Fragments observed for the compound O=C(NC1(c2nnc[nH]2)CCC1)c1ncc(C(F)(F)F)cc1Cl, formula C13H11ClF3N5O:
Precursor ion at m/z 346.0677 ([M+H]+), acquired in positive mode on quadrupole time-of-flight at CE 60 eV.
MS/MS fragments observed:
strong (>30%): 78.035 107.048 122.072 179.983 [C6H2ClF3N+]
medium (5-30%): 80.050 [C5H6N+] 82.040 [C3H4N3+] 95.061 120.056 159.976 [C6HClF2N+] 197.993
weak (<5%): 80.037 [C4H4N2+] 207.978 [C7H2ClF3NO+]
CCS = 177.7
